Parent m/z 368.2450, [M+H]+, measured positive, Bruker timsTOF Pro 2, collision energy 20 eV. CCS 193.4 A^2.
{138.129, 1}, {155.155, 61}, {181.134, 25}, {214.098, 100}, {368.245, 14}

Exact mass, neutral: 367.2372. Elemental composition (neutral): C21H29N5O. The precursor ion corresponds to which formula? C21H30N5O+. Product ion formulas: 214.098 C12H12N3O+; 181.134 C10H17N2O+; 155.155 C9H19N2+. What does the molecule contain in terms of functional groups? secondary amine; urea; benzene ring; piperidine; pyrrolidine; pyrazole. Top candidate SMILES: N1CCC(C2CCN(C(=O)Nc3cnn(-c4ccc(C)cc4C)c3)CC2)C1. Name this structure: N-[1-(2,4-dimethylphenyl)-1H-pyrazol-4-yl]-4-(pyrrolidin-3-yl)piperidine-1-carboxamide.
